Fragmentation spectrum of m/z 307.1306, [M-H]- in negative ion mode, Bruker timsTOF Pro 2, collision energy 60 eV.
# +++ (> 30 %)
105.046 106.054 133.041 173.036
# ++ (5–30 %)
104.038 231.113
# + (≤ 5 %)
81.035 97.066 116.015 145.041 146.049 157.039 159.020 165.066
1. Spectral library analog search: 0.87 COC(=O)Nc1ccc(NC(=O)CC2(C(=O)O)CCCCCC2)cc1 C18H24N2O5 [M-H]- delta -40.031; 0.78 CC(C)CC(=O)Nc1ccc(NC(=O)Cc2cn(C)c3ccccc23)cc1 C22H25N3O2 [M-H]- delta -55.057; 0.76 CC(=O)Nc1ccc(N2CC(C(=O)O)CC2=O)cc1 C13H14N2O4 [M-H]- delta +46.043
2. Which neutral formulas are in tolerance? C11H16F4N6 (+2.0 ppm), C15H20N2O5 (+2.1 ppm), C13H22F2N2O2S (+2.8 ppm), C18H19F3O (-3.0 ppm); 31 CHNOPSFCl formulas within 10 ppm
3. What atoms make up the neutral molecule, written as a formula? C15H20N2O5
4. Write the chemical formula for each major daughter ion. 173.036 C9H5N2O2-, 133.041 C7H5N2O-, 106.054 C6H6N2-, 105.046 C6H5N2-, 104.038 C6H4N2-
5. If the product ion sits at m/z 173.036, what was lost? C6H14O3
6. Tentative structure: COC(=O)Nc1ccc(NC(=O)CC(C)(C)CC(=O)O)cc1
